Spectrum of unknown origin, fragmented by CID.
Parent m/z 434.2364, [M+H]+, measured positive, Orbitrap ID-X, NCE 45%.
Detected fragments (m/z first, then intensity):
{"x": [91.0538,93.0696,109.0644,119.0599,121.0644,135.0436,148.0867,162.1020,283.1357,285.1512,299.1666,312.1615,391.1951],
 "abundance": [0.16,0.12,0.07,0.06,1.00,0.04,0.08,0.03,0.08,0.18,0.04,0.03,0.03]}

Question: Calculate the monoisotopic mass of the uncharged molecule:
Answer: 433.2278
Question: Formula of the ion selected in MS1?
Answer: C25H29FN5O+
Question: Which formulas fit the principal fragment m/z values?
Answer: 285.1512 C16H18FN4+; 283.1357 C16H16FN4+
Question: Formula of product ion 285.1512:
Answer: C16H18FN4+
Question: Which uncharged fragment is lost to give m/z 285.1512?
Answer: C9H11NO
Question: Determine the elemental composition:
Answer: C25H28FN5O
Question: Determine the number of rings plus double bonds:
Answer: 14
Question: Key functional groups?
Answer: methoxy, tertiary amine, aniline nitrogen, benzene ring, piperazine, pyrimidine, aryl fluoride
Question: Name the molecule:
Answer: 1-(2-FLUOROPHENYL)-4-{6-[(2-METHOXYPHENYL)METHYL]-5H,6H,7H,8H-PYRIDO[4,3-D]PYRIMIDIN-2-YL}PIPERAZINE
Question: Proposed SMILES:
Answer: COc1ccccc1CN1CCc2nc(N3CCN(c4ccccc4F)CC3)ncc2C1
